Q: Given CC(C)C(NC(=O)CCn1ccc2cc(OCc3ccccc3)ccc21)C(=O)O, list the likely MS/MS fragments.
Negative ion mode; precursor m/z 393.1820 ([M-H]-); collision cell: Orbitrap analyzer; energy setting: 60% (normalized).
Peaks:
116.071 <10> "C5H10NO2-";
124.076 <3> "C7H10NO-";
126.091 <6> "C7H12NO-";
131.037 <100> "C8H5NO-"
